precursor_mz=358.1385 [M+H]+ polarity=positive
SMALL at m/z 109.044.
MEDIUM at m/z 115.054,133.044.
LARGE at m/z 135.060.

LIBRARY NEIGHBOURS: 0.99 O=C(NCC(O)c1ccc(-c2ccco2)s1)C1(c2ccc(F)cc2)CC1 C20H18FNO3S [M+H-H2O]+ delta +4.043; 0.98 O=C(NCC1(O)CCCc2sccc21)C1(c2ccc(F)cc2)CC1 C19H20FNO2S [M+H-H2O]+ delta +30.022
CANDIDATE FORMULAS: C19H20FN3OS (+0.3 ppm), C11H22ClF2N7S (-0.5 ppm), C18H22ClF2NO2 (+1.4 ppm); 38 CHNOPSFCl formulas within 5 ppm
FORMULA: C19H20FN3OS
PRECURSOR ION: C19H21FN3OS+
FRAGMENTS: 135.060 C9H8F+, 133.044 C9H6F+, 115.054 C9H7+, 109.044 C7H6F+
SMILES: O=C(N1CC2CN(c3nccs3)CC2C1)C1(c2ccc(F)cc2)CC1
INSTRUMENT: Orbitrap ID-X
COLLISION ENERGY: 60% (normalized)
